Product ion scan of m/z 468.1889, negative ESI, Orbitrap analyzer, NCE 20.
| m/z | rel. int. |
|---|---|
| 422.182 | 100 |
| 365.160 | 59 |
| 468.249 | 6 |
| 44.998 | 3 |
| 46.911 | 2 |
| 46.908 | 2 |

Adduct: [M+HCOO]-
Candidate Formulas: C22H25N5O4 (+0.1 ppm), C19H31F2NO5S (+3.8 ppm), C21H28F2N3O2P (+4.7 ppm); 58 CHNOPSFCl formulas within 5 ppm
Formula: C22H25N5O4
Precursor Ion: C23H26N5O6-
Neutral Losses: CH2O2 (formic acid from the adduct) to 422.182
Smiles: CNC(=O)Nc1cc(Oc2cncc(C)c2)c(-c2ccc(OCC(C)(C)O)nc2)cn1
